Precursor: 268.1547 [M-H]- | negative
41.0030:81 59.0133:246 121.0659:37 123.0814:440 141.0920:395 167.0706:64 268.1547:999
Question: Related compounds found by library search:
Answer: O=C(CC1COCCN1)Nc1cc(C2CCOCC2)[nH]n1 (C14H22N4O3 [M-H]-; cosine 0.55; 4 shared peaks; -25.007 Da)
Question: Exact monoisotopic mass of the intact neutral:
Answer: 269.1627
Question: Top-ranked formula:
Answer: C14H23NO4
Question: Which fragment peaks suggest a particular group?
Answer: 59.0133 = acetate or sugar cross-ring ion
Question: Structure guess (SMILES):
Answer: CC1COCCN1C(=O)CC1(CC(=O)O)CCCC1
Question: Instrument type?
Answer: Orbitrap ID-X, MSn scans merged into one pseudo-MS2
Question: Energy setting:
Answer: NCE 20/40/45/60 merged
